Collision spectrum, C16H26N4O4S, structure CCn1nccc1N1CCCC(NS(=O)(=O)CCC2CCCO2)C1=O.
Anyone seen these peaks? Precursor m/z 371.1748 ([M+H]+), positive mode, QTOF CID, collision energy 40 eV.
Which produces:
MZ:
71.049 79.055 81.070 97.065 120.996 124.087 136.088 163.043 164.119 179.094 191.130 209.140
relative abundance:
9 22 100 48 16 20 13 18 47 6 7 13
ann:
[C4H7O+] [C6H7+] [C6H9+] [C6H9O+] [C3H5O3S+] [C6H10N3+] [C7H10N3+] [C6H11O3S+] [C9H14N3+] [C8H11N4O+] [C10H15N4+] [C10H17N4O+]
CCS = 187.9
